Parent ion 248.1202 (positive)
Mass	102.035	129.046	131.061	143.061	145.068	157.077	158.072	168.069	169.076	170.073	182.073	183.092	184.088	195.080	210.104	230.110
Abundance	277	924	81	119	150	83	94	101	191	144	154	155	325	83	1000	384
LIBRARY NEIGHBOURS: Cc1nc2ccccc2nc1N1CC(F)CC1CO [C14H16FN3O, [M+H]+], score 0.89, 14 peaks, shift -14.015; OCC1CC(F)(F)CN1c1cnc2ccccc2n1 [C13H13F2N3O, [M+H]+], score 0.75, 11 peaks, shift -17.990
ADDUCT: [M+H]+
NEUTRAL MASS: 247.1121
CANDIDATE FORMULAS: C15H18ClN (+0.6 ppm), C5H16ClF2N7 (+2.2 ppm), C13H14FN3O (+3.4 ppm), C12H19ClFNO (-4.0 ppm); 11 CHNOPSFCl formulas within 10 ppm
FORMULA: C13H14FN3O
SMILES: C1(CO)CC(F)CN1c1cnc2ccccc2n1
INSTRUMENT: Bruker timsTOF Pro 2
COLLISION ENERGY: 40 eV
CCS: 151.1
